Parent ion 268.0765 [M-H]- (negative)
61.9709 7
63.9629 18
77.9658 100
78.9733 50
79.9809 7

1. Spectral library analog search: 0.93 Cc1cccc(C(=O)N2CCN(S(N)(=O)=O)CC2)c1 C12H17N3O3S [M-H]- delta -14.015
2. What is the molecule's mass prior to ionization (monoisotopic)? 269.0834
3. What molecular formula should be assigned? C11H15N3O3S
4. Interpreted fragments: 79.9809 H2NO2S-, 78.9733 HNO2S-, 77.9658 NO2S-, 63.9629 O2S-, 61.9709 NOS-
5. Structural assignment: NS(=O)(=O)N1CCN(C(=O)c2ccccc2)CC1
6. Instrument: Bruker timsTOF Pro 2
7. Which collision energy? 60 eV
8. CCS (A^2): 164.4
